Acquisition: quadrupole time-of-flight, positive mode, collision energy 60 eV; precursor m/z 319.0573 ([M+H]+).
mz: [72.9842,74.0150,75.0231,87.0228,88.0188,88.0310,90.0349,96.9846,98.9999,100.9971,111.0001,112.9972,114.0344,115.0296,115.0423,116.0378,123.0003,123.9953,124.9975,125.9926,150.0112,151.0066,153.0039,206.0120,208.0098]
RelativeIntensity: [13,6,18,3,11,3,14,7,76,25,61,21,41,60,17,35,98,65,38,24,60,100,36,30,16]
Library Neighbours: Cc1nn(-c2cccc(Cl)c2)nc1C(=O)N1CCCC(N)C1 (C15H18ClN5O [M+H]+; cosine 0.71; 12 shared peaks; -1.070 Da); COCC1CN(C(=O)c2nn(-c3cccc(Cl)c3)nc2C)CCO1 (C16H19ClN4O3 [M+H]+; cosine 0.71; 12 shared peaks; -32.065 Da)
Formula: C12H10ClF3N4O
Smiles: c1c(Cl)cccc1-n1ncc(C(=O)N(C)CC(F)(F)F)n1
Name: 2-(3-chlorophenyl)-N-methyl-N-(2,2,2-trifluoroethyl)-2H-1,2,3-triazole-4-carboxamide
